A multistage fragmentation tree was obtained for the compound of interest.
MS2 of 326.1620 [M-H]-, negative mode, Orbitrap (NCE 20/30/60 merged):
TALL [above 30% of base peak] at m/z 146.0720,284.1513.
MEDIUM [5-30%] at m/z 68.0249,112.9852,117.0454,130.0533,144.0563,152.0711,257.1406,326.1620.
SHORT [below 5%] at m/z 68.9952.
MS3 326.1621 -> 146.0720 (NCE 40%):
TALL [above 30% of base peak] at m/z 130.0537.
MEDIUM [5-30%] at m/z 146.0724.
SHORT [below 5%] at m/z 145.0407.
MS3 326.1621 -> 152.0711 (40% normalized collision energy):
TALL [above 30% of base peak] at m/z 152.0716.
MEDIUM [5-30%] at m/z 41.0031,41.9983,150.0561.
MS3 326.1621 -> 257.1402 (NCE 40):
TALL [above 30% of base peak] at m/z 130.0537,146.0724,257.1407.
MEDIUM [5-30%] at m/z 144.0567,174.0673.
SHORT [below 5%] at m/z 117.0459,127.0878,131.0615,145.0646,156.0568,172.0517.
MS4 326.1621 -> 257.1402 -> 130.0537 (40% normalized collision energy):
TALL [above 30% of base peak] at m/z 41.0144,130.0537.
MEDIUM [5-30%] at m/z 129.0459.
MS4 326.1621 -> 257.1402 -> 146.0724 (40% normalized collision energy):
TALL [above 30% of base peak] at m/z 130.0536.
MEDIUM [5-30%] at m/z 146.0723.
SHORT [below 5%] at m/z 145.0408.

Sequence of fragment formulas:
C17H20N5O2- -(C9H12N2O2)-> C8H8N3-
C17H20N5O2- -(C9H10N4)-> C8H10NO2-
C17H20N5O2- -(C3H3NO)-> C14H17N4O- -(C6H11N2O)-> C8H6N2-
C17H20N5O2- -(C3H3NO)-> C14H17N4O- -(C6H9NO)-> C8H8N3-
{"formula": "C17H21N5O2", "smiles": "CC(=O)N1CCCCC1C(=O)NCc1cccc(-n2cncn2)c1"}
